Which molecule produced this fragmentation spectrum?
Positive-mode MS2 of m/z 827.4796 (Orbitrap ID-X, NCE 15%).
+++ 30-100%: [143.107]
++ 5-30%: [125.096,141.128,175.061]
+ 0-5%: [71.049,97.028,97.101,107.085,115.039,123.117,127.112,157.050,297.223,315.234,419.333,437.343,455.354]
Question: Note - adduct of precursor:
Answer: [M+H]+
Question: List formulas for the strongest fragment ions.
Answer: 175.061 C7H11O5+; 143.107 C8H15O2+; 125.096 C8H13O+
Question: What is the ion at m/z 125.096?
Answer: C8H13O+
Question: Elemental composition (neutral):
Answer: C43H70O15
Question: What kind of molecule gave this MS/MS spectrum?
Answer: Steroids and steroid derivatives / Steroidal glycosides
Question: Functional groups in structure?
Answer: ester, alcohol, glycoside, steroid-type tetracycle
Question: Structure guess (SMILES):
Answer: CC(=O)OC1C(O)COC(OC2CCC34CC35CCC3(C)C(C6(C)CCC(C(C)(C)O)O6)C(O)CC3(C)C5CC(OC3OC(CO)C(O)C(O)C3O)C4C2(C)C)C1O
Question: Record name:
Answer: Isoastragaloside II
